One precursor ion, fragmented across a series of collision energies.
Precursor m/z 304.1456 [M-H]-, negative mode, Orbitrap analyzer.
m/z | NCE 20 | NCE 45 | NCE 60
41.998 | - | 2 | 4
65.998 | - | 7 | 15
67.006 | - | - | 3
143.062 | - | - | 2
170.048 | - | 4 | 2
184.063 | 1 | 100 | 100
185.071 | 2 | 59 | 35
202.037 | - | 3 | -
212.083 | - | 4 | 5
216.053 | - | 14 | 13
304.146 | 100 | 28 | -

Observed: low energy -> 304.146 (C19H18N3O-) base peak; high energy -> 184.063 (C11H8N2O-) base peak.
{"formula": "C19H19N3O", "smiles": "CN(Cc1ccccc1)Cc1cc(=O)nc(-c2ccccc2)[nH]1"}
